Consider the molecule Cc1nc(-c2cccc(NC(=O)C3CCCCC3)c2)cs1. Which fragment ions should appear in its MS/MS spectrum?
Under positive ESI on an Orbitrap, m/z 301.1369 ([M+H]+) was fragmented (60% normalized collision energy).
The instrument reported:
**high (>30%)** 55.054 [C4H7+], 83.085 [C6H11+], 150.037, 191.064 [C10H11N2S+]
**mid (5-30%)** 62.018, 105.070, 106.065 [C7H8N+], 117.057 [C8H7N+]
